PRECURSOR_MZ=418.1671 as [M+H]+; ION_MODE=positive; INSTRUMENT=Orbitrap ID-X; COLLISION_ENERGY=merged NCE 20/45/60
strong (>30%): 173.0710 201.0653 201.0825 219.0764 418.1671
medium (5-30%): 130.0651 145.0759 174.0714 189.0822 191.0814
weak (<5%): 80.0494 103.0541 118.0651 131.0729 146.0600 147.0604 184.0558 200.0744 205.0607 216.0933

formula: C23H20FN5O2
rdbe: 16
groups: amide; benzene ring; imidazole; aryl fluoride
smiles: Cc1c[nH]c(=O)n1-c1cccc(C(=O)N2CCc3c(ncn3-c3ccc(F)cc3)C2)c1
